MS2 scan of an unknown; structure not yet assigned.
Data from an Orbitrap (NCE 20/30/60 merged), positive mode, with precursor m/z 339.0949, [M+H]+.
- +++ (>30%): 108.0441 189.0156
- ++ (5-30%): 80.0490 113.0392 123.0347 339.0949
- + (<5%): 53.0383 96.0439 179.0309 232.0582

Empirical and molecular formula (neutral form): C16H13F3N2O3. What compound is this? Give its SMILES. O=C(c1ccc(OC(F)(F)F)cc1)N1CCOc2ncccc2C1.
